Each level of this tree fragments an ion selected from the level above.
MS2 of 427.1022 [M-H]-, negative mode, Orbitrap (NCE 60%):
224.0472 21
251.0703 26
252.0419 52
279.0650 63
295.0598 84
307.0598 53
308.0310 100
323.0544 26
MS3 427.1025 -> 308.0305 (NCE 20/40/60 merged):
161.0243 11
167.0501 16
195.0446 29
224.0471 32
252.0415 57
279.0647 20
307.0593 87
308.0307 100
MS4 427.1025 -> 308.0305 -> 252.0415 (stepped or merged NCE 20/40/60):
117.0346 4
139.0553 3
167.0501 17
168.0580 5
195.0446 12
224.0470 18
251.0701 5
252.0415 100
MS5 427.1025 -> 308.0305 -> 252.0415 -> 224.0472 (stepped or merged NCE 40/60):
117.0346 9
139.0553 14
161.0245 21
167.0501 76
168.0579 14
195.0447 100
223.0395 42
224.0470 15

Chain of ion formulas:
C22H19O9- -(C5H11O3)-> C17H8O6- -(C2O2)-> C15H8O4- -(CO)-> C14H8O3-
formula	C22H20O9
class	Organoheterocyclic compounds > Benzopyrans > 1-benzopyrans
smiles	CC(C)(O)CC(O)c1ccc(O)c2c(=O)c3c(O)c4c(cc3oc12)OC1OC=CC41O
